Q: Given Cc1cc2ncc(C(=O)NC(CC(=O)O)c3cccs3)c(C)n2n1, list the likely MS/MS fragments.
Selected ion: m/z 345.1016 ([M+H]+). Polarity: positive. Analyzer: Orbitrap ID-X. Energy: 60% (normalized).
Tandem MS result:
above 30% of base peak: 113.0052 / 146.0710 / 174.0661
5-30%: 85.0103 / 105.0444 / 119.0600
below 5%: 78.0335 / 112.0212
